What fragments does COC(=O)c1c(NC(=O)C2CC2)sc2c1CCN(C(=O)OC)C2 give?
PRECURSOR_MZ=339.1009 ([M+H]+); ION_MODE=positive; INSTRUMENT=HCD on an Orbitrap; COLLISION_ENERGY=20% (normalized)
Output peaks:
strong (>30%): 307.077 [C14H15N2O4S+]
medium (5-30%): 271.076 [C11H15N2O4S+] 239.050 [C10H11N2O3S+] 196.044 [C9H10NO2S+] 69.034 [C4H5O+]
weak (<5%): 279.081 [C13H15N2O3S+]
